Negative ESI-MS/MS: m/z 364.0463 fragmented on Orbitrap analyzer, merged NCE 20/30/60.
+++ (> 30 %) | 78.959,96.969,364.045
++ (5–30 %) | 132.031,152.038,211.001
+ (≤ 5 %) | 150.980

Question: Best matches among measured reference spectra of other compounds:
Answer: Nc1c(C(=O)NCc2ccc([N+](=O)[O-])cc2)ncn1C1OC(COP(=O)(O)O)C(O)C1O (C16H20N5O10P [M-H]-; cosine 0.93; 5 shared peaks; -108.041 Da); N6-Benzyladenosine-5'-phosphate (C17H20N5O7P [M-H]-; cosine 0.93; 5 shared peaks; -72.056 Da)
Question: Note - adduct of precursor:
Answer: [M-H]-
Question: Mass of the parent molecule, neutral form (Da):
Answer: 365.0537
Question: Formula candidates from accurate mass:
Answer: C10H13FN5O7P (-0.2 ppm), C15H8ClN9O (-1.3 ppm), C12H8F5N5O3 (-3.2 ppm), C11H16Cl2F3N3O3 (+4.1 ppm), C10H16ClF3N3O4P (+4.6 ppm); 65 CHNOPSFCl formulas within 5 ppm
Question: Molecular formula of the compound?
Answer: C10H13FN5O7P
Question: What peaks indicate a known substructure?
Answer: 96.969 = dihydrogen phosphate, 78.959 = metaphosphate
Question: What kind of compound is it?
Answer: Purine ribonucleotides
Question: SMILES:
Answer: O=P(O)(O)OCC1OC(n2cnc3c(N)nc(F)nc32)C(O)C1O
Question: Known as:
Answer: fludarabine phosphate
